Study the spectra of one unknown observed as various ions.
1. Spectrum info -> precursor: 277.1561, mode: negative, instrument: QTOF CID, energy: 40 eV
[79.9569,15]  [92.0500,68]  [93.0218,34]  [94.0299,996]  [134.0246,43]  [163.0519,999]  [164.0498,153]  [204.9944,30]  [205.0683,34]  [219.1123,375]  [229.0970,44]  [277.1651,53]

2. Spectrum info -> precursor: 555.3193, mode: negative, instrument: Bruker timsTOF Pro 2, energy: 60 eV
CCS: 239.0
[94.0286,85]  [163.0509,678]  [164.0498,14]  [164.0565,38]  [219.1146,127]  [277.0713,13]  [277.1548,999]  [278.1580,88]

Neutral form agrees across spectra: 278.1634 from 277.1561 as [M-H]-, 278.1633 from 555.3193 as [2M-H]-.
Formula: C15H22N2O3
Fragments: from the [M-H]- precursor, 229.0970 C13H13N2O2-, 219.1123 C12H15N2O2-, 163.0519 C8H7N2O2-, 134.0246 C7H4NO2-, 94.0299 C5H4NO-
Smiles: CCC1(CC)C(NC(=O)c2cncc(O)c2)CC1OC
